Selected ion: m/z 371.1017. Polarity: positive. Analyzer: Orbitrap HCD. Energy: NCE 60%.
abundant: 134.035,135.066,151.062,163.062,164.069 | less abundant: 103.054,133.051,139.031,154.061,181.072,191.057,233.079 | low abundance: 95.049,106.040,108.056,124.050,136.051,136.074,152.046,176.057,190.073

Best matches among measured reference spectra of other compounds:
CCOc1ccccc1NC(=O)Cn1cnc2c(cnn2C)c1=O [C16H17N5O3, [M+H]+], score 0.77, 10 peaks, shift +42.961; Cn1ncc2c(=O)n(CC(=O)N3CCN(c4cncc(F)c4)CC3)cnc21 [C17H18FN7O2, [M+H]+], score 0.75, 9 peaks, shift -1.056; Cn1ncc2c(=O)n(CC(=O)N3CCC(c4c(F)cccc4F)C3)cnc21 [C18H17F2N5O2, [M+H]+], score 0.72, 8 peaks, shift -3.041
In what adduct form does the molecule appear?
[M+H]+
Candidate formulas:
C12H20F2N4O3S2 (-0.2 ppm), C17H15ClN6O2 (-0.2 ppm), C19H18ClF3O2 (-0.9 ppm), C16H19ClN2O6 (+3.4 ppm), C13H21F2N2O4PS (+4.5 ppm); 66 CHNOPSFCl formulas within 5 ppm
Suggest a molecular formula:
C17H15ClN6O2
Key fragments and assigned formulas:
163.062 C7H7N4O+, 151.062 C6H7N4O+, 135.066 C6H7N4+
Elucidated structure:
Cn1cnc2ncn(Cc3nc(CCc4ccc(Cl)cc4)no3)c(=O)c21
